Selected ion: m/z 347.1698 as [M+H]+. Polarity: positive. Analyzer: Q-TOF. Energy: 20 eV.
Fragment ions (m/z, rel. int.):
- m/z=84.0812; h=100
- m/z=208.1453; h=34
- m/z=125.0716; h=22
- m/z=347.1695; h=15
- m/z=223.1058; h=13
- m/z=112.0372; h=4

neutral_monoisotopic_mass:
346.1617
Precursor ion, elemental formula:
C15H22F3N4O2+
Main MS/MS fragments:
223.1058 C9H14F3N2O+; 112.0372 C3H5F3N+; 84.0812 C5H10N+
Write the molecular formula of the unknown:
C15H21F3N4O2
Degree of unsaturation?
6
Which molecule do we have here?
1-[2-(5-cyclobutyl-1,3,4-oxadiazol-2-yl)piperidin-1-yl]-2-[(2,2,2-trifluoroethyl)amino]ethan-1-one
Suggested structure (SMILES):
O=C(CNCC(F)(F)F)N1CCCCC1c1nnc(C2CCC2)o1
